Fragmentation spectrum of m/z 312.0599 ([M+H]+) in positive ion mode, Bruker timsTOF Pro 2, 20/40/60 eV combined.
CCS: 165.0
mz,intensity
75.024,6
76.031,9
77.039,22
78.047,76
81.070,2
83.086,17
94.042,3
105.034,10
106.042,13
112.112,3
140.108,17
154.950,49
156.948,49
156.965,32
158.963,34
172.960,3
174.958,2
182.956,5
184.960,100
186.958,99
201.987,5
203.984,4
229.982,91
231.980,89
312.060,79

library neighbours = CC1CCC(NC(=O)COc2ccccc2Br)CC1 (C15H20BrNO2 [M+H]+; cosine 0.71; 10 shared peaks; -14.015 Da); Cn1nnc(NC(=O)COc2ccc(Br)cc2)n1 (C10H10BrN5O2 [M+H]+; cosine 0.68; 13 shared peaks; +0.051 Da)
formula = C14H18BrNO2
fragments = 229.982 C8H9BrNO2+; 184.960 C7H6BrO+; 156.965 C6H6Br+; 154.950 C6H4Br+; 140.108 C8H14NO+; 83.086 C6H11+; 78.047 C6H6+; 77.039 C6H5+
smiles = c1cccc(OCC(=O)NC2CCCCC2)c1Br
